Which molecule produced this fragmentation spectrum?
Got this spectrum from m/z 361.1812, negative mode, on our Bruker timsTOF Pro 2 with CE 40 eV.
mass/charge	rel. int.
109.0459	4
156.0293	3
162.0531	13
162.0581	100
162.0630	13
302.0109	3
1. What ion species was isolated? [M+HCOO]-
2. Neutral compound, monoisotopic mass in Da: 316.1821
3. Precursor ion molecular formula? C16H29N2O5S-
4. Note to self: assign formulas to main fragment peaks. 162.0581 C6H12NO2S-
5. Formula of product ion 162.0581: C6H12NO2S-
6. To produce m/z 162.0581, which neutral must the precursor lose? C10H17NO3
7. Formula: C15H28N2O3S
8. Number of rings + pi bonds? 3
9. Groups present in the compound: urea
10. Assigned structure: CC(C)(NC(=O)NCC1CCS(=O)(=O)CC1)C1CCCC1
